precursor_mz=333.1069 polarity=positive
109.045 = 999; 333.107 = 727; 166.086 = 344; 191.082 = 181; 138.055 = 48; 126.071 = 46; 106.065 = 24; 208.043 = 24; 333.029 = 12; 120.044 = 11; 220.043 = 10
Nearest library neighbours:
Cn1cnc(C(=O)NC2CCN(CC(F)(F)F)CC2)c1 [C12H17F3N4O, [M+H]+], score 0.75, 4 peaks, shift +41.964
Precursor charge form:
[M+H]+
Which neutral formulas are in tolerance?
C17H17FN2O2S (+0.4 ppm), C17H14F6 (-1.0 ppm), C12H20F3O5P (-1.3 ppm), C9H21N2O9P (+3.5 ppm); 38 CHNOPSFCl formulas within 5 ppm
What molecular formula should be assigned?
C17H17FN2O2S
What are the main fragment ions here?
166.086 C9H12NO2+; 138.055 C7H8NO2+; 126.071 C7H9FN+; 109.045 C7H6F+
Moieties:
ester, aniline nitrogen, benzene ring, aryl fluoride
Elucidated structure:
CCOC(=O)c1ccc(NC(=S)NCc2ccc(F)cc2)cc1
Which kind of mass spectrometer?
Orbitrap ID-X
Collision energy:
NCE 20%
